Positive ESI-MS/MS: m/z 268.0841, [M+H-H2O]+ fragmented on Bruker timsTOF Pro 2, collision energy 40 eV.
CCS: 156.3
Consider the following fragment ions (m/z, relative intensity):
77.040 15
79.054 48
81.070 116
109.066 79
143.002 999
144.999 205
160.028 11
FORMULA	C12H16ClN3O3
NAME	3-[(4-chloro-1-methyl-1H-pyrazol-5-yl)formamido]-2-(cyclopropylmethyl)propanoic acid
SMILES	Cn1ncc(Cl)c1C(=O)NCC(CC1CC1)C(=O)O
